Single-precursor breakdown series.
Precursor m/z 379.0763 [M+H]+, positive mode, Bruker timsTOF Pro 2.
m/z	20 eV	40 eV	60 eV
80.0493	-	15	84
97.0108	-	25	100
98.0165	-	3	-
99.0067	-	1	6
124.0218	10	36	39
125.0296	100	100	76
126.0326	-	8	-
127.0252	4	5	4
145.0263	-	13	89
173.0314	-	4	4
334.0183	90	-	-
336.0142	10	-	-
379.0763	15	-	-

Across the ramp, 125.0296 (C6H7NS+) is the base peak at the low end and 97.0108 (C5H5S+) at the high end.
Formula: C15H17F3N2O2S2
Structure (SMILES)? CN(C)C(CNS(=O)(=O)c1ccc(C(F)(F)F)cc1)c1cccs1
Identify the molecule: N-[2-(dimethylamino)-2-(thiophen-2-yl)ethyl]-4-(trifluoromethyl)benzene-1-sulfonamide
